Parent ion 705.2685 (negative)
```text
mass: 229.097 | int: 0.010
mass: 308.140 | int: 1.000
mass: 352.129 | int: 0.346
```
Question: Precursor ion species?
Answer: [2M-H]-
Question: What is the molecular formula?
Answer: C19H19N3O4
Question: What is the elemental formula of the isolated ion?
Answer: C38H37N6O8-
Question: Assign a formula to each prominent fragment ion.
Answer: 352.129 C19H18N3O4-, 308.140 C18H18N3O2-
Question: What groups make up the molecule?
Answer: carboxylic acid, amide, benzene ring, pyridine
Question: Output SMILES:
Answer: O=C(Nc1cccc(CNC(=O)C2(C(=O)O)CCC2)c1)c1ccncc1
Question: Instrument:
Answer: Bruker timsTOF Pro 2
Question: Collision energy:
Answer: 40 eV
Question: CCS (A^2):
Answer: 247.3
